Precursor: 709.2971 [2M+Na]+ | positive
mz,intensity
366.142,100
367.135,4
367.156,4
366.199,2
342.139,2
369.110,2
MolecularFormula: C18H21N3O4. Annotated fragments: 366.142 C18H21N3NaO4+. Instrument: Bruker timsTOF Pro 2. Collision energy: stepped 20/40/60 eV. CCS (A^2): 258.4.
